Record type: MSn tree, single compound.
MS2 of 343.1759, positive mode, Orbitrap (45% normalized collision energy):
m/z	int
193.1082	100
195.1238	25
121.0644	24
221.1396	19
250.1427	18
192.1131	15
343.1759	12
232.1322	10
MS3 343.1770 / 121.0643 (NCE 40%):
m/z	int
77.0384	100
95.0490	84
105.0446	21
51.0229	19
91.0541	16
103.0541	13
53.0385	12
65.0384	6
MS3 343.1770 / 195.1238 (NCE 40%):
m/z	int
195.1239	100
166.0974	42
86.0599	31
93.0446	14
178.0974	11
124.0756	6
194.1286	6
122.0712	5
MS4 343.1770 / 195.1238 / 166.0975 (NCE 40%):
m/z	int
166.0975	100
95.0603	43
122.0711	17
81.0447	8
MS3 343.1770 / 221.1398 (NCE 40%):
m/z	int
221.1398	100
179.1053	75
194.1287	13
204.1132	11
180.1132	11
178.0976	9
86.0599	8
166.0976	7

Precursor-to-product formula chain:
C18H23N4O3+, minus C10H14N4O2 gives C8H9O+
C18H23N4O3+, minus C9H8O2 gives C9H15N4O+, minus CH3N gives C8H12N3O+
C18H23N4O3+, minus C7H6O2 gives C11H17N4O+
Precursor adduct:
[M+H]+
Formula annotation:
C18H22N4O3
Candidate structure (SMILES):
c1ccc(OC(C)C(=O)NCc2nccc(N3CCOCC3)n2)cc1
